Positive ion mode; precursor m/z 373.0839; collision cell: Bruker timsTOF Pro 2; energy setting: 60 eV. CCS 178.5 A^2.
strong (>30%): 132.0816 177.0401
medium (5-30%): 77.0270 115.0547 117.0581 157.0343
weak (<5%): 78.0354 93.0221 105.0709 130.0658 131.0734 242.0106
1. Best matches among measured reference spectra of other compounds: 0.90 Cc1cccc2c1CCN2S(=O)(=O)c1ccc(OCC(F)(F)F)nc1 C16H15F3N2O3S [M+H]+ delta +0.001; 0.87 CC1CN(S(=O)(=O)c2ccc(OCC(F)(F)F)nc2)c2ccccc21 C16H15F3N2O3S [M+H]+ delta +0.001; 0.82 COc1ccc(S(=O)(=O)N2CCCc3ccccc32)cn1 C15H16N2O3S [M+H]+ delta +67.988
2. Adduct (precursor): [M+H]+
3. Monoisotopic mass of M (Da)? 372.0755
4. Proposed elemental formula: C16H15F3N2O3S
5. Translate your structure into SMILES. O=S(=O)(c1ccc(OCC(F)(F)F)nc1)N1CCCc2ccccc21
